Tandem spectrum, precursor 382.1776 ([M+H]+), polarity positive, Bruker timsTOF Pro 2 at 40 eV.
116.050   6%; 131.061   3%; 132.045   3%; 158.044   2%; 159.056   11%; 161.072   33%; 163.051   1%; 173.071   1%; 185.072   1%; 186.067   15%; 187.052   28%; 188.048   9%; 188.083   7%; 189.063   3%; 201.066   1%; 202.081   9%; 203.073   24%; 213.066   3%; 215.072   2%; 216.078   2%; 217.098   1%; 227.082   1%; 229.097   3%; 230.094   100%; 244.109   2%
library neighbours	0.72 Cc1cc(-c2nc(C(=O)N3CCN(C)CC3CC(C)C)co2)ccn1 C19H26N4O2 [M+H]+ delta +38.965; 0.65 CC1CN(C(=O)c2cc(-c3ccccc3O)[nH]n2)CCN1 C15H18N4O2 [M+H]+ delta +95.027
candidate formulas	C18H30ClF2NOS (-0.4 ppm), C21H29ClFNS (+2.6 ppm), C21H23N3O4 (+3.8 ppm), C11H24ClF4N7O (+9.5 ppm), C10H24F4N7O2P (+10.0 ppm); 80 CHNOPSFCl formulas within 10 ppm
formula	C21H23N3O4
fragments	230.094 C12H12N3O2+, 188.083 C10H10N3O+, 186.067 C10H8N3O+, 161.072 C9H9N2O+, 159.056 C9H7N2O+
smiles	CC(C)c1noc2nc(C3CC3)cc(C(=O)N3CCOCC3c3ccco3)c12
